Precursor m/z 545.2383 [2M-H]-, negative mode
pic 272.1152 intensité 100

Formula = C13H15N5O2
Smiles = O=C(Nc1ccc(Cc2nnn[nH]2)cc1)C1(O)CCC1
Instrument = Bruker timsTOF Pro 2
Collision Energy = 20 eV
Ccs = 219.9
